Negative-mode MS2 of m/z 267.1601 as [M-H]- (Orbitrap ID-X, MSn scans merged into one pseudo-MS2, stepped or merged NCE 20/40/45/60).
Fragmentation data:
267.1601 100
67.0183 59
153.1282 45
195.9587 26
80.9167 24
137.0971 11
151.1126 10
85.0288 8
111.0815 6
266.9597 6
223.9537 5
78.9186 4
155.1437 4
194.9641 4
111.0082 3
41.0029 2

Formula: C15H24O4
Smiles: CC1CCC(C(C)C)C(OC(=O)C2CC2C(=O)O)C1
